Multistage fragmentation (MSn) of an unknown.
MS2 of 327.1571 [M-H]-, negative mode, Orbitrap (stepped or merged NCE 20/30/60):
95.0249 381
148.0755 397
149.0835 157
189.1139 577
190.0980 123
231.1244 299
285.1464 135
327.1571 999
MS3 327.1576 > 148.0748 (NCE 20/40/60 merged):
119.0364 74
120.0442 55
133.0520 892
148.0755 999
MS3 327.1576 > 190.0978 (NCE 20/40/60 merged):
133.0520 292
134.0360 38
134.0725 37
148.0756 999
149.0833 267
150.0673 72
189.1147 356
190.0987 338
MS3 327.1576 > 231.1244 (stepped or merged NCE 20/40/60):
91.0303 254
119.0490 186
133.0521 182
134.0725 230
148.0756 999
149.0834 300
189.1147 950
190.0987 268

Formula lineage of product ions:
C16H19N6O2- -(C6H7N3O)-> C10H12N3O-
C16H19N6O2- -(C4H4N2O)-> C12H15N4O-
Question: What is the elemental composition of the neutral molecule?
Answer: C16H20N6O2
Question: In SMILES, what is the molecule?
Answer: c1(C(C)C)cc(NC(=O)C2CN(C(C)=O)C2)n(-c2ncccn2)n1
